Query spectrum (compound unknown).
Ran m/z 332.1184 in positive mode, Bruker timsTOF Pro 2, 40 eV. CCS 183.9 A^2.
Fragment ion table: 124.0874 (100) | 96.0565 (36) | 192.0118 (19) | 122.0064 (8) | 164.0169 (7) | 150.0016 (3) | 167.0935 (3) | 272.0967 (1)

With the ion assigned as [M+H]+, the free molecule has mass 332.1184 - 1.0073 = 331.1111.
Of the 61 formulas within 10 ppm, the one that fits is C15H17N5O2S (+2.5 ppm, RDBE 10).
Here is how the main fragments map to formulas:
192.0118 C9H6NO2S+, loss of C6H12N4
164.0169 C8H6NOS+, loss of C7H12N4O
124.0874 C6H10N3+, loss of C9H8N2O2S
122.0064 C6H4NS+, loss of C9H14N4O2
96.0565 C4H6N3+, loss of C11H12N2O2S
Parts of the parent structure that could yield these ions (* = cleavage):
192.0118 *C(=O)c1nc(-c2cccs2)oc1C
164.0169 *c1nc(-c2cccs2)oc1C
124.0874 *CCc1nncn1CC
96.0565 *c1nncn1CC
Verdict: N-[2-(4-ethyl-4H-1,2,4-triazol-3-yl)ethyl]-5-methyl-2-(thiophen-2-yl)-1,3-oxazole-4-carboxamide, formula C15H17N5O2S, SMILES CCn1cnnc1CCNC(=O)c1nc(-c2cccs2)oc1C.
